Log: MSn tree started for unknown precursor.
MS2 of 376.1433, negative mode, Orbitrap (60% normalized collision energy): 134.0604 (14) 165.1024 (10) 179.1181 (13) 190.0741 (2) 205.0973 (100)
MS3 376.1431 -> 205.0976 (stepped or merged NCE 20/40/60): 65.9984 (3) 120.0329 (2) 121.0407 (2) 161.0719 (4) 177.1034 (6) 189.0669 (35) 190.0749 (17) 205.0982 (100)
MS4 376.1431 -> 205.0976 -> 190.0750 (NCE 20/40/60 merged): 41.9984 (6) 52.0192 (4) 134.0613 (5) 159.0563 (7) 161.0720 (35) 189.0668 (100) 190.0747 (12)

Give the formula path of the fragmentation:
C19H23ClN3O3- -(C8H10ClNO)-> C11H13N2O2- -(CH3)-> C10H10N2O2-
adduct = [M+Cl]-
formula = C19H23N3O3
smiles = CC(=O)c1cccc(NC(=O)Cn2c(C)nc(C(C)(C)C)cc2=O)c1
